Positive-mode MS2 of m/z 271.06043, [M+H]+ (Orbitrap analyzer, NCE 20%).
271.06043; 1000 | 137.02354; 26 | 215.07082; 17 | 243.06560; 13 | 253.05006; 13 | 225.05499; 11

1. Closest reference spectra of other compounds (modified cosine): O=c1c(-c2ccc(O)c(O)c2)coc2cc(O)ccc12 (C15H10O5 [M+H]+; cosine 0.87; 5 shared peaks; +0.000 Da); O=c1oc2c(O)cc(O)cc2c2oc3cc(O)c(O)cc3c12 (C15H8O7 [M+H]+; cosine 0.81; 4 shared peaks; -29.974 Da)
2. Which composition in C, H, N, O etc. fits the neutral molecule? C15H10O5
3. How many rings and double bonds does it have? 11
4. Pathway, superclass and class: Shikimates and Phenylpropanoids > Flavonoids > Flavones
5. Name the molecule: 7,3',4'-Trihydroxyflavone
6. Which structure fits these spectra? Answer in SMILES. O=c1cc(-c2ccc(O)c(O)c2)oc2cc(O)ccc12
7. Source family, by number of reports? Fabaceae
